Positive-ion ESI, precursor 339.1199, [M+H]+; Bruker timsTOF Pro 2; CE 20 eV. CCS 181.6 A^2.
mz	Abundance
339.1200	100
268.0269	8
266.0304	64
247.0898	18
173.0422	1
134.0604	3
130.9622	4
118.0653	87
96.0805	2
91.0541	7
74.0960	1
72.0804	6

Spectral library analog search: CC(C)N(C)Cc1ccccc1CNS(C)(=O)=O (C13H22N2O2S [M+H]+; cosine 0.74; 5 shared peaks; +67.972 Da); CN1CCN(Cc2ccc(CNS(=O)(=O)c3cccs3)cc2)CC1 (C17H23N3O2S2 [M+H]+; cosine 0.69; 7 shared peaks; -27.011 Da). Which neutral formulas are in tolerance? C16H22N2O2S2 (+1.0 ppm), C12H22ClF3O5 (+5.4 ppm), C11H22F3O6P (+6.0 ppm), C12H19F5O5 (-7.8 ppm); 78 CHNOPSFCl formulas within 10 ppm. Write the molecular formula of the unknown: C16H22N2O2S2. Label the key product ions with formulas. 266.0304 C12H12NO2S2+; 130.9622 C4H3OS2+; 118.0653 C8H8N+; 91.0541 C7H7+; 72.0804 C4H10N+. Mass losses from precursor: C4H11N (diethylamine) to 266.0304. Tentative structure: CCN(CC)Cc1ccc(CNS(=O)(=O)c2cccs2)cc1. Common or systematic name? N-({4-[(diethylamino)methyl]phenyl}methyl)thiophene-2-sulfonamide.
